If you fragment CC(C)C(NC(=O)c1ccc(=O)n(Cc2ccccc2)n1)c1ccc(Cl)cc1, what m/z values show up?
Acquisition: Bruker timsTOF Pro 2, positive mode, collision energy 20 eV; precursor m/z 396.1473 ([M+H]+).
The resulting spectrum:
ions:
- {x: 91.055, relInt: 1000}
- {x: 125.016, relInt: 36}
- {x: 167.063, relInt: 139}
- {x: 230.093, relInt: 127}
- {x: 257.109, relInt: 38}
- {x: 396.148, relInt: 380}
Ion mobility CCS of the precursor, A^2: 202.8
